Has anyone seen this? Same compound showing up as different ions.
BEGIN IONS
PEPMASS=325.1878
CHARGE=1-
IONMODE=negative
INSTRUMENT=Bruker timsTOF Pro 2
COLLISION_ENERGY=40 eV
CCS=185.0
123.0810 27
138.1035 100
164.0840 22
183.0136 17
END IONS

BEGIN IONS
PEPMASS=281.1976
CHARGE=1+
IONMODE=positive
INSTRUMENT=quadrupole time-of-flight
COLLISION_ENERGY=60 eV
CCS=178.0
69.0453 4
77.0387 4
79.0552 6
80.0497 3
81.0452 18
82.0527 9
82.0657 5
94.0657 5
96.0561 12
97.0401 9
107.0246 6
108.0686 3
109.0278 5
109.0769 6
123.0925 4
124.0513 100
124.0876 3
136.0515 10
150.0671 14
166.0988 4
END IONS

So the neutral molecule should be 280.1896 from 325.1878 as [M+HCOO]-, 280.1903 from 281.1976 as [M+H]+.
FORMULA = C14H24N4O2
FRAGMENTS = from the [M+HCOO]- precursor, 164.0840 C8H10N3O-; 138.1035 C7H12N3-
SMILES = CC(C)c1nn(C)cc1NC(=O)NC1CC(CCO)C1
